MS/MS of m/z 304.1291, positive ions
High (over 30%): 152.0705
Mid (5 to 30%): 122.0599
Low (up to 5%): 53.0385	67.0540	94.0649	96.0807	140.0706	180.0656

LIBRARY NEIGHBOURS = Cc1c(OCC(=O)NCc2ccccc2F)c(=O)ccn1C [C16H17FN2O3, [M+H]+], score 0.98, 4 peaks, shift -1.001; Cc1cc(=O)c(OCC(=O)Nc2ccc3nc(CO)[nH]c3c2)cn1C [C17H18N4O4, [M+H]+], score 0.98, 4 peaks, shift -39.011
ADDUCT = [M+H]+
FORMULA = C15H17N3O4
SMILES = COc1ccc(NC(=O)Cn2cc(OC)c(=O)cc2C)cn1
NAME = 2-(5-methoxy-2-methyl-4-oxopyridin-1(4H)-yl)-N-(6-methoxypyridin-3-yl)acetamide
INSTRUMENT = Orbitrap ID-X
COLLISION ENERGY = NCE 60
